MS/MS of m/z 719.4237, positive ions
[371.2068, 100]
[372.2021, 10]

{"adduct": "[2M+Na]+", "neutral_mass": "348.2161", "formula": "C18H28N4O3", "instrument": "Bruker timsTOF Pro 2", "collision_energy": "20 eV", "ccs": "262.6"}
